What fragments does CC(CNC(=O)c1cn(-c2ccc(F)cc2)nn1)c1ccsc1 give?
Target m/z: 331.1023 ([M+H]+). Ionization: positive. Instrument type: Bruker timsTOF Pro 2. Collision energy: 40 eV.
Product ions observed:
85.011:5[C4H5S+] 91.054:6 95.029:4[C6H4F+] 97.011:100[C5H5S+] 107.030:2 109.045:8[C7H6F+] 122.040:5 124.056:3 125.042:22[C7H9S+] 134.041:16 136.056:17 137.042:3 149.029:5 162.036:59 163.067:3 164.052:8
